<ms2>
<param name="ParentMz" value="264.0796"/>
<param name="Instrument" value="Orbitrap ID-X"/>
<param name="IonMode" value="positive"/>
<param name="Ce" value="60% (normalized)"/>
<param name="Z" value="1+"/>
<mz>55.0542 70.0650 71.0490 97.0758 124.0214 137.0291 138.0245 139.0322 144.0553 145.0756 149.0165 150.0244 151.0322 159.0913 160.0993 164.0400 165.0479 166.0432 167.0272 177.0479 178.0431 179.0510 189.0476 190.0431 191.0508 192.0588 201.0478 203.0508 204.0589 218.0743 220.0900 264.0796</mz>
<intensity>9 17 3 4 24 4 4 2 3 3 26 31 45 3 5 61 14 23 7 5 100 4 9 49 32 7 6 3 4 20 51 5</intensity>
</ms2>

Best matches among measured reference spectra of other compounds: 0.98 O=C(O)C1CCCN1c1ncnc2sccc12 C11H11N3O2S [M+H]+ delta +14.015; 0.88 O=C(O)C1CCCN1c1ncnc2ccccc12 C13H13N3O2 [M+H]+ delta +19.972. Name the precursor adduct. [M+H]+. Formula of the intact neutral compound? C12H13N3O2S. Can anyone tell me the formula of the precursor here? C12H14N3O2S+. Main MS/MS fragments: 220.0900 C11H14N3S+, 190.0431 C9H8N3S+, 178.0431 C8H8N3S+. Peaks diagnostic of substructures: 70.0650 = pyrrolinium (proline/pyrrolidine immonium). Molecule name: 1-{6-methylthieno[2,3-d]pyrimidin-4-yl}pyrrolidine-2-carboxylic acid. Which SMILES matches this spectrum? Cc1cc2c(N3CCCC3C(=O)O)ncnc2s1.
